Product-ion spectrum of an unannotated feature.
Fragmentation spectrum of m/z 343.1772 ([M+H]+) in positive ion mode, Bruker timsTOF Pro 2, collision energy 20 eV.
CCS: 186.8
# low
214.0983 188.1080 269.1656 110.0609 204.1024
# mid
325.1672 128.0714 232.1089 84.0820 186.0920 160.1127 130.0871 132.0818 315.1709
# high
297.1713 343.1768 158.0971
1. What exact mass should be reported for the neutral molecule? 342.1692
2. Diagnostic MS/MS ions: 84.0820 = tetrahydropyridinium (piperidine type)
3. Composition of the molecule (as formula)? C18H22N4O3
4. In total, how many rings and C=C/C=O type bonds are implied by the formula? 10
5. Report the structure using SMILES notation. Cc1ccc(-n2nnc(CC(=O)N3CCCCC3C(=O)O)c2C)cc1
